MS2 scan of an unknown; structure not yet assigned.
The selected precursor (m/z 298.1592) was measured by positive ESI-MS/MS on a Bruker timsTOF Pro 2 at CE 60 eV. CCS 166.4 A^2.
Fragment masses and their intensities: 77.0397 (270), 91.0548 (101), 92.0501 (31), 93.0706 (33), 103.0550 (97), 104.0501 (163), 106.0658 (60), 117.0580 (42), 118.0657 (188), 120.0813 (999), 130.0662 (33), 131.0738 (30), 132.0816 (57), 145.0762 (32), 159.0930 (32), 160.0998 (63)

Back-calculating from [M+H]+, 298.1592 - 1.0073 yields a neutral mass of 297.1519 Da.
Taking C14H23N3O2S from the 20 candidates at 10 ppm (+2.8 ppm error, RDBE 5).
Assigned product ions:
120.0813 C8H10N+, loss of C6H14N2O2S
118.0657 C8H8N+, loss of C6H16N2O2S
104.0501 C7H6N+, loss of C7H18N2O2S
91.0548 C7H7+, loss of C7H17N3O2S
77.0397 C6H5+, loss of C8H19N3O2S; phenyl
Fragment-to-structure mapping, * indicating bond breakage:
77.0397 *c1ccccc1
Final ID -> c1cccc(N2CCN(C(C)CNS(C)(=O)=O)CC2)c1 | C14H23N3O2S
